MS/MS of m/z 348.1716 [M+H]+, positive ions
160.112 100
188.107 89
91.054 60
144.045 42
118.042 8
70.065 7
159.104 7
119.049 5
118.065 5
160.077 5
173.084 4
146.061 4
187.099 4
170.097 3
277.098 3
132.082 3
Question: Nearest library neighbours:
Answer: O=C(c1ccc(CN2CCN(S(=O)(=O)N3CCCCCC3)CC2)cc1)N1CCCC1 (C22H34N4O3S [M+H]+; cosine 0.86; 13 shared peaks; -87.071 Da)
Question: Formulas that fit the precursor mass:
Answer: C21H21N3O2 (+2.7 ppm), C12H28Cl2FN5O (-3.4 ppm), C11H27FN3O6P (+6.3 ppm), C11H25N9S2 (-9.0 ppm), C15H26ClN3O4 (+9.0 ppm); 51 CHNOPSFCl formulas within 10 ppm
Question: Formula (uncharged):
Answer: C21H21N3O2
Question: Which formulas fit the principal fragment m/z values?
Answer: 188.107 C12H14NO+; 160.112 C11H14N+; 144.045 C9H6NO+; 91.054 C7H7+; 70.065 C4H8N+
Question: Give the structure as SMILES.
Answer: O=C(NCc1ccc(C(=O)N2CCCC2)cc1)c1c[nH]c2ccccc12
Question: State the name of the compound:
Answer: N-{[4-(pyrrolidine-1-carbonyl)phenyl]methyl}-1H-indole-3-carboxamide
Question: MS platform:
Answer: Bruker timsTOF Pro 2
Question: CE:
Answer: 40 eV
Question: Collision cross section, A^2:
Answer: 195.9
